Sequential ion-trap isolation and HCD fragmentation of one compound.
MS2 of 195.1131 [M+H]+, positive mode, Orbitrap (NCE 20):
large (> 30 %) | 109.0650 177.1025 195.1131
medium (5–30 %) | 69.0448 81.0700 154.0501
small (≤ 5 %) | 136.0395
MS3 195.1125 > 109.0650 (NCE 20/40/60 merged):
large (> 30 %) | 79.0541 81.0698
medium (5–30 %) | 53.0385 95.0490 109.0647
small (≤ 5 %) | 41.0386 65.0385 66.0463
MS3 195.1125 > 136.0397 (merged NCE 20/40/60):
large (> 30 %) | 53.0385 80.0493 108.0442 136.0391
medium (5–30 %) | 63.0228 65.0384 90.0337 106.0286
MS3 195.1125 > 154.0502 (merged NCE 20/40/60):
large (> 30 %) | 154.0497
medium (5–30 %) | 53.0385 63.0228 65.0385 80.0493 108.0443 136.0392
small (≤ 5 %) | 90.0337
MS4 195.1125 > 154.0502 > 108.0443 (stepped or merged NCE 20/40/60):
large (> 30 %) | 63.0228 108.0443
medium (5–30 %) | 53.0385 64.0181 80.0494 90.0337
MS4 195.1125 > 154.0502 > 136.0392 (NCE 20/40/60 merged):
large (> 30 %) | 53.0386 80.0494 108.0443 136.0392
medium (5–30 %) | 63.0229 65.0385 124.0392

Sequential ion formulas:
C10H15N2O2+ -(C3H6N2O)-> C7H9O+
C10H15N2O2+ -(C3H9N)-> C7H6NO2+
1. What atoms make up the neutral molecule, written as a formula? C10H14N2O2
2. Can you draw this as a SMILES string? O=C(O)C1CCCCC1n1cccn1
